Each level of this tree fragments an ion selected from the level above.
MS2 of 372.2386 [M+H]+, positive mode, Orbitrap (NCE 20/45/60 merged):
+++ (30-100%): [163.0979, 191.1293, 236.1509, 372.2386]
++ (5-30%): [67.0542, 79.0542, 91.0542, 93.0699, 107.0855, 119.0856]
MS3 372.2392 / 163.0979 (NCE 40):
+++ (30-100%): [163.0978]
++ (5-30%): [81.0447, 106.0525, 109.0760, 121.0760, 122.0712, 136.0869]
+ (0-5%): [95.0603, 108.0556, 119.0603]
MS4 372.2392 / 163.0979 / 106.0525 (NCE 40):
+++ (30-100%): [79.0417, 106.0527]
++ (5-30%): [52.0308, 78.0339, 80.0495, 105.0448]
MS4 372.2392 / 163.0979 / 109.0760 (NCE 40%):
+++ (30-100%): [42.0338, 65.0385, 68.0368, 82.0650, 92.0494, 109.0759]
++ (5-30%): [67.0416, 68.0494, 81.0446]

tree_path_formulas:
C20H30N5O2+, minus C12H19NO2 gives C8H11N4+, minus C2H5N2 gives C6H6N2+
C20H30N5O2+, minus C12H19NO2 gives C8H11N4+, minus C2H2N2 gives C6H9N2+
Question: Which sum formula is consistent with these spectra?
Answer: C20H29N5O2
Question: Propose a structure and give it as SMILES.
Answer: Cc1nc(C(=O)N2CC=CCC23CCOCC3)nc(N2CCC(N)C2)c1C
